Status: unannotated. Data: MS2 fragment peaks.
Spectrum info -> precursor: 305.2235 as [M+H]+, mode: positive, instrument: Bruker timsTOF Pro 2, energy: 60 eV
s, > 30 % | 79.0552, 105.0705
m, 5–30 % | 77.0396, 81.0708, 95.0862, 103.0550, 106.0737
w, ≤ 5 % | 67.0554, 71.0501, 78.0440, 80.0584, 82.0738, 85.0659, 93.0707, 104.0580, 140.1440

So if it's [M+H]+, the molecule itself is 305.2235 - 1.0073 = 304.2162 Da.
Within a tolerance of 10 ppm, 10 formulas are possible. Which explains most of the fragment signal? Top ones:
C15H29FN2O3 0.0 ppm, 99%
C11H28N8S +1.5 ppm, 31%
C18H28N2O2 +3.8 ppm, 99%
C11H25FN8O +8.8 ppm, 98%
C23H28 -9.5 ppm, 92%
Tied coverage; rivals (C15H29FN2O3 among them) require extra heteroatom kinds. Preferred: C18H28N2O2, +3.8 ppm, RDBE 6.
Fragment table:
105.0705 C8H9+, loss of C10H20N2O2
103.0550 C8H7+, loss of C10H22N2O2
81.0708 C6H9+, loss of C12H20N2O2
79.0552 C6H7+, loss of C12H22N2O2
77.0396 C6H5+, loss of C12H24N2O2; phenyl
Bond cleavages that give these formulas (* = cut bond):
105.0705 *Cc1ccccc1C
103.0550 *Cc1ccccc1C
79.0552 *c1ccccc1*
77.0396 *c1ccccc1*
Taken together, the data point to c1cccc(CNC(=O)NCC2CCCOC2C(C)C)c1C (C18H28N2O2).
